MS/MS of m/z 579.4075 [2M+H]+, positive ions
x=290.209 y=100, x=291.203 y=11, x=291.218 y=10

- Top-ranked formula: C14H23N7
- PRECURSOR_FORMULA: C28H47N14+
- MS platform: Bruker timsTOF Pro 2
- Which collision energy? 20 eV
